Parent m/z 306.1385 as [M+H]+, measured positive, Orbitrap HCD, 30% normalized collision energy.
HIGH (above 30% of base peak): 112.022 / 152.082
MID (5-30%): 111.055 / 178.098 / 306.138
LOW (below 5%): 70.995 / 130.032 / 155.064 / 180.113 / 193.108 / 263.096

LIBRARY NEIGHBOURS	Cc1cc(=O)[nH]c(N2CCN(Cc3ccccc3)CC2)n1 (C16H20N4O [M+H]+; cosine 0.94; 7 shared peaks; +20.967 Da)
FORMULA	C14H19N5OS
PRECURSOR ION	C14H20N5OS+
SMILES	COc1cc(N2CCN(Cc3csc(C)n3)CC2)ncn1
